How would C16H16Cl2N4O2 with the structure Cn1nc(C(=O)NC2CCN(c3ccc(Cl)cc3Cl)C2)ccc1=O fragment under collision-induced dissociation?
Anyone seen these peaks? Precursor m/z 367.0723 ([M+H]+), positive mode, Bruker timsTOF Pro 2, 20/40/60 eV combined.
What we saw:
Less abundant (5-30%): 137.0349	144.9612	164.0267	173.9876. Abundant (>30%): 171.9720	214.0188	367.0732.
CCS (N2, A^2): 187.3
